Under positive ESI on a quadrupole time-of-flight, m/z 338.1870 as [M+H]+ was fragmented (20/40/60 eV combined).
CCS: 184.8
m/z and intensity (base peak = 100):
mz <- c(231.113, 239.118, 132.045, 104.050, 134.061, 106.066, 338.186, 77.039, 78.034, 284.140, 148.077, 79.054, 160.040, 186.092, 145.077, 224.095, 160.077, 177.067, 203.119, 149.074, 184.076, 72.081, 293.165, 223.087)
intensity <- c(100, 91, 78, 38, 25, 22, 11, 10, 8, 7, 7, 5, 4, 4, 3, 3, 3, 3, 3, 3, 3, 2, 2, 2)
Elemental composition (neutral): C20H23N3O2. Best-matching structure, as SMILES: CN(C(=O)c1cccc(NCC(=O)NCC2CC2)c1)c1ccccc1.
